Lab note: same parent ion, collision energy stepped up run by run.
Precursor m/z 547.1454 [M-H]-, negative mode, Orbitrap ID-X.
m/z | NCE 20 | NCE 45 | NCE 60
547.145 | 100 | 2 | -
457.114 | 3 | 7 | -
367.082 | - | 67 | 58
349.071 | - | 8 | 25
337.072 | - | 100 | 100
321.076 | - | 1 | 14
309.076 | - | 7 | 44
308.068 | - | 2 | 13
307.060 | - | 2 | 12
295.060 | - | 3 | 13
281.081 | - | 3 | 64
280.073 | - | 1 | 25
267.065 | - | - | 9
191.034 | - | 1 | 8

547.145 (C26H27O13-) rules the low-energy spectrum, and 337.072 (C19H13O6-) rules the high-energy one.
fragments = 367.082 C20H15O7-; 349.071 C20H13O6-; 337.072 C19H13O6-; 321.076 C19H13O5-; 309.076 C18H13O5-; 308.068 C18H12O5-; 307.060 C18H11O5-; 295.060 C17H11O5-
formula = C26H28O13
class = Phenylpropanoids and polyketides > Flavonoids
np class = Shikimates and Phenylpropanoids; Flavonoids
name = Chrysin 6-C-arabinoside 8-C-glucoside
smiles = O=c1cc(-c2ccccc2)oc2c(C3OC(CO)C(O)C(O)C3O)c(O)c(C3OCC(O)C(O)C3O)c(O)c12
